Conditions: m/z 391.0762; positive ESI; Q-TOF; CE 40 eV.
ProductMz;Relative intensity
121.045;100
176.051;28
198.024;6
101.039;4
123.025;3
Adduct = [M+H]+
Formula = C18H15FN2O5S
Smiles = Cc1ccc(S(N)(=O)=O)cc1C(=O)OCc1ncc(-c2ccc(F)cc2)o1
